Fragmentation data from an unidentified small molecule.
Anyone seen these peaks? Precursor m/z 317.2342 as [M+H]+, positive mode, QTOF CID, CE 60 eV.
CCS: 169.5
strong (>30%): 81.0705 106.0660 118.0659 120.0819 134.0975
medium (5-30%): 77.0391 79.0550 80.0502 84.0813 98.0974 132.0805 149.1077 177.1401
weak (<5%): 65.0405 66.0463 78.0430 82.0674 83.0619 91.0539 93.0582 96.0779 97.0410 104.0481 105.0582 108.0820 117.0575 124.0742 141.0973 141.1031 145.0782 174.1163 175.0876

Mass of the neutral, [M+H]+ basis: 317.2342 - 1.0073 = 316.2269 Da
Candidates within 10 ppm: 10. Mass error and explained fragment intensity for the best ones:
C15H29FN4O2 -1.7 ppm, 32%
C18H28N4O +1.9 ppm, 94%
C11H25FN10 +6.8 ppm, 89%
For C18H28N4O, m/z 175.0876 corresponds to C10H11N2O+; C11H25FN10 offers no such fragment.
Of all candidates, C18H28N4O explains the product ions best (+1.9 ppm, RDBE 7).
Reading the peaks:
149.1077 C9H13N2+, loss of C9H16N2O
134.0975 C9H12N+, loss of C9H17N3O
120.0819 C8H10N+, loss of C10H19N3O
118.0659 C8H8N+, loss of C10H21N3O
106.0660 C7H8N+, loss of C11H21N3O
84.0813 C5H10N+, loss of C13H19N3O
81.0705 C6H9+, loss of C12H20N4O
80.0502 C5H6N+, loss of C13H23N3O
79.0550 C6H7+, loss of C12H22N4O
Parts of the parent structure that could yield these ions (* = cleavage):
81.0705 *CC1CCC(*)C1
80.0502 *NC1CCC(*)C1
79.0550 *c1ccccc1
Formula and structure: C18H28N4O; NCC1CCC(NC(=O)N2CCCN(c3ccccc3)CC2)C1
